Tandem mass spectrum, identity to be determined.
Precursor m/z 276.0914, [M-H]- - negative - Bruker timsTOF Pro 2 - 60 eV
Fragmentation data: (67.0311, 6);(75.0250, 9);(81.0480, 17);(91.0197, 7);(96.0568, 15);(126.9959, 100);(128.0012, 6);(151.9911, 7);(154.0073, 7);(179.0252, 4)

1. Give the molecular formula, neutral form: C14H16ClN3O
2. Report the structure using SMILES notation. Clc1cccc2c1OCCCC2NCc1ncc[nH]1
3. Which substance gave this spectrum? 9-chloro-N-[(1H-imidazol-2-yl)methyl]-2,3,4,5-tetrahydro-1-benzoxepin-5-amine
